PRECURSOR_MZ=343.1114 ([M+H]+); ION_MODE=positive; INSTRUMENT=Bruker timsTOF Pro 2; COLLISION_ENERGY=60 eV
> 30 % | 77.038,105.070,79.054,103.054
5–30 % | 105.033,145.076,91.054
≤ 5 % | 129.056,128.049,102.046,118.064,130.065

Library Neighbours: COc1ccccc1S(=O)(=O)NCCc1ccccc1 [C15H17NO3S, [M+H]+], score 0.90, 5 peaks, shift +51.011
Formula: C18H18N2O3S
Groups: sulfonamide, benzene ring
Smiles: Cc1ccc(S(=O)(=O)Nc2c(C)noc2-c2ccccc2)cc1C
